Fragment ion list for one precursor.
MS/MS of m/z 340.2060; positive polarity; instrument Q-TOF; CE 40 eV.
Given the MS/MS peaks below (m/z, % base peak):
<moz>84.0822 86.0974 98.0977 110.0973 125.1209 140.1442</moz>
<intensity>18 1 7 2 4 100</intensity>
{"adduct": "[M+H]+", "formula": "C17H29N3O2S", "name": "N-methyl-2-({[1-(2-methylpropyl)piperidin-4-yl]amino}methyl)benzene-1-sulfonamide", "smiles": "CNS(=O)(=O)c1ccccc1CNC1CCN(CC(C)C)CC1"}
